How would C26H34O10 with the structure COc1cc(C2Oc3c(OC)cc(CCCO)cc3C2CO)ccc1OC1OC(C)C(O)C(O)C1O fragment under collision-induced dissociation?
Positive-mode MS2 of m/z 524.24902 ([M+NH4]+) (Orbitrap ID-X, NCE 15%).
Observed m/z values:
+ [below 5%]	163.07500 [C10H11O2+] 129.05444 [C6H9O3+] 367.15410 [C22H23O5+] 355.15418 [C21H23O5+] 181.04940 [C9H9O4+] 423.18079 [C25H27O6+] 313.14345 [C19H21O4+] 441.19181 [C25H29O7+] 459.20134 [C25H31O8+] 177.09076 [C11H13O2+]
++ [5-30%]	477.21167 [C25H33O9+] 164.09162 343.15409 [C20H23O5+] 385.16458 [C22H25O6+] 221.11723 [C13H17O3+]
+++ [above 30% of base peak]	331.15411 [C19H23O5+]
